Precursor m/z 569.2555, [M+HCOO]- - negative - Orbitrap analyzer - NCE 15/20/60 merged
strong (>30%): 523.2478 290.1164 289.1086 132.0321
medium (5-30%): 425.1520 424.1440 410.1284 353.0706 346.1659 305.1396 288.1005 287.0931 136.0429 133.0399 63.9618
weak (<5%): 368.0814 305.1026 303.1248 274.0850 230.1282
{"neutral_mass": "524.2570", "formula": "C27H36N6O3S", "neutral_losses": "CH2O2 (formic acid from the adduct) to 523.2478", "class": "Benzenoids > Benzene and substituted derivatives > Benzenesulfonamides", "name": "Fedratinib", "smiles": "c1cc(Nc2ncc(C)c(Nc3cccc(S(=O)(=O)NC(C)(C)C)c3)n2)ccc1OCCN1CCCC1"}
